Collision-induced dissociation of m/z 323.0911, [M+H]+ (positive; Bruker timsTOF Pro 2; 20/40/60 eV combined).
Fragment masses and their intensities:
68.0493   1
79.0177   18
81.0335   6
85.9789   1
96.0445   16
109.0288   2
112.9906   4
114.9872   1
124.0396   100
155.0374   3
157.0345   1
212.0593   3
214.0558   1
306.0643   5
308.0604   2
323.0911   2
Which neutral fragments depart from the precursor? H3N (ammonia) to 306.0643. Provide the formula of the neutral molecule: C14H15ClN4O3. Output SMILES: C(C)(C)c1ncc(Cl)c(C(=O)NCc2ccc(C(N)=O)o2)n1.
